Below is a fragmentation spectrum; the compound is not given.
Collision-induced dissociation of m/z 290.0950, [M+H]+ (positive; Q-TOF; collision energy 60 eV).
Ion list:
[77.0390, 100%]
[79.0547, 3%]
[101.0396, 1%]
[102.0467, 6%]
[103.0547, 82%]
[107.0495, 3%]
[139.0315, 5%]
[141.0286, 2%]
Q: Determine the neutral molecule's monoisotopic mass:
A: 289.0870
Q: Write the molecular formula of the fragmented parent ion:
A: C16H17ClNO2+
Q: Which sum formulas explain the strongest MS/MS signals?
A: 139.0315 C8H8Cl+; 103.0547 C8H7+; 102.0467 C8H6+; 79.0547 C6H7+; 77.0390 C6H5+
Q: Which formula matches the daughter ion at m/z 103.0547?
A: C8H7+
Q: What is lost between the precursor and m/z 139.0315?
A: C8H9NO2
Q: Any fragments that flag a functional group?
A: 77.0390 = phenyl
Q: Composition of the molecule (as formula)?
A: C16H16ClNO2
Q: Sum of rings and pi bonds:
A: 9
Q: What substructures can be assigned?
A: amide, benzene ring, aryl chloride
Q: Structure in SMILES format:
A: CC(NC(=O)COc1ccccc1)c1ccccc1Cl
